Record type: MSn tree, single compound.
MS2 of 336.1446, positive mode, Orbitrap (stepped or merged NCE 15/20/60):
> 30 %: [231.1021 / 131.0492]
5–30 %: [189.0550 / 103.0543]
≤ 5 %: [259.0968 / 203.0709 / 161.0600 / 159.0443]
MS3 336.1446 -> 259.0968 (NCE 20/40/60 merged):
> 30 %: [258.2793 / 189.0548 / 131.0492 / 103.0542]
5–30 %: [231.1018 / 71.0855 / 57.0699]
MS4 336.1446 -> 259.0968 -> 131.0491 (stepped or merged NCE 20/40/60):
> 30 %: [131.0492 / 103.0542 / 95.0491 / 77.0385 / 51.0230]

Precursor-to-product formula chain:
C17H22NO6+ -(C2H7NO2)-> C15H15O4+ -(C6H8O3)-> C9H7O+
State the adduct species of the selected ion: [M+NH4]+
Provide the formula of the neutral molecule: C17H18O6
Can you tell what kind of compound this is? Phenylpropanoids and polyketides > Coumarins and derivatives
Best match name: Hainanmurpanin
2D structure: c1(C(OC(C)=O)C(=O)C(C)C)c(OC)ccc2ccc(=O)oc12
Occurrence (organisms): Murraya paniculata, Murraya exotica
